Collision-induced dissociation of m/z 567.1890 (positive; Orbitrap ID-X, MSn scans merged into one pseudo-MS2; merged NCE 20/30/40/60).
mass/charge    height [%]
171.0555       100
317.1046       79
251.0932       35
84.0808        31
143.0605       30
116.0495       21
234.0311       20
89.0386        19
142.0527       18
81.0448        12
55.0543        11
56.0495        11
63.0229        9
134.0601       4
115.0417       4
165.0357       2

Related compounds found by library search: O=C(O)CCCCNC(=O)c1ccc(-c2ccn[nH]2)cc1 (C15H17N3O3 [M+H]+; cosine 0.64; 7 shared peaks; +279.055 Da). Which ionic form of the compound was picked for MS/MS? [M+H]+. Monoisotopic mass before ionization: 566.1824. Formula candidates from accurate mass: C19H35ClF3N6O4PS (-0.3 ppm), C27H25F3N8OS (-1.2 ppm), C21H24F6N8O4 (-1.3 ppm), C26H32ClF5N2O2S (+4.2 ppm), C30H21F3N8O (+4.7 ppm); 334 CHNOPSFCl formulas within 5 ppm. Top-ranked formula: C27H25F3N8OS. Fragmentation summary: 317.1046 C13H16F3N4S+, 251.0932 C14H11N4O+, 234.0311 C8H7F3N3S+, 171.0555 C10H7N2O+, 143.0605 C9H7N2+, 84.0808 C5H10N+, 81.0448 C4H5N2+, 55.0543 C4H7+. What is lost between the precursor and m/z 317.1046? C14H10N4O. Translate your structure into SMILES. N#Cc1cc2cc(CN3CCC(Nc4ncnc5sc(CC(F)(F)F)cc45)CC3)c(O)cc2n1Cc1cn[nH]c1.
